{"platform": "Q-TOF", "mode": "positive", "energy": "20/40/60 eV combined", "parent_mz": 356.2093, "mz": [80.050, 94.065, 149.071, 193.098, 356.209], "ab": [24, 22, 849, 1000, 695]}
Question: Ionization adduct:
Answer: [M+H]+
Question: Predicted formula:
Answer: C19H25N5O2
Question: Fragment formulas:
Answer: 193.098 C10H13N2O2+; 149.071 C8H9N2O+
Question: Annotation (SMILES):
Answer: CC1Cc2c(C(=O)N3CCN(c4cccnc4)CC3)nn(C)c2C(C)O1
Question: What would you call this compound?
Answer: rac-1-(pyridin-3-yl)-4-[(5R,7S)-1,5,7-trimethyl-1H,4H,5H,7H-pyrano[3,4-c]pyrazole-3-carbonyl]piperazine
